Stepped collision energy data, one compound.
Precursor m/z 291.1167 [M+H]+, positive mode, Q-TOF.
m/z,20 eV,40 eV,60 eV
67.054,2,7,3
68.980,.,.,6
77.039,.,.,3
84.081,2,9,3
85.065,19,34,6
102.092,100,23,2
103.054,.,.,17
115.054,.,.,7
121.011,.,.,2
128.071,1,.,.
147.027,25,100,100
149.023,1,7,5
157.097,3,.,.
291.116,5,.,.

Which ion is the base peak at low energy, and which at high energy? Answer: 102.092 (C5H12NO+) and 147.027 (C9H7S+), respectively.
formula	C15H18N2O2S
smiles	O=C(NCc1csc2ccccc12)NCC1CCCO1
name	1-[(1-benzothiophen-3-yl)methyl]-3-[(oxolan-2-yl)methyl]urea
